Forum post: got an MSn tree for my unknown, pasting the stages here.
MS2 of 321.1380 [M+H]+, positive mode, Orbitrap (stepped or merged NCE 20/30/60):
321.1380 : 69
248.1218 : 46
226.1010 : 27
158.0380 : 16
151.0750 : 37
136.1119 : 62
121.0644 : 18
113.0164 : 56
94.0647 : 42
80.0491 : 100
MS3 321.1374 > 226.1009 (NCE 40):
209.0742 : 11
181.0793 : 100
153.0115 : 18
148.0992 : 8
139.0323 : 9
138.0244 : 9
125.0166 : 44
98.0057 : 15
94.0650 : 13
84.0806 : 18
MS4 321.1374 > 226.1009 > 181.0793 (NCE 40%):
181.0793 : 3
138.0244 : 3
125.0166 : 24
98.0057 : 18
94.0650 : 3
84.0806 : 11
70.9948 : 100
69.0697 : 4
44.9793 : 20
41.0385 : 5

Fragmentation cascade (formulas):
C15H21N4O2S+ -(C5H5NO)-> C10H16N3OS+ -(CH3NO)-> C9H13N2S+
Q: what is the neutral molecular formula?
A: C15H20N4O2S
Q: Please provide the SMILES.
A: CC(C)CC(C(=O)Nc1nc(CC(N)=O)cs1)n1cccc1
Q: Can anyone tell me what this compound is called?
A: N-[4-(2-amino-2-oxoethyl)-1,3-thiazol-2-yl]-4-methyl-2-(1H-pyrrol-1-yl)pentanamide
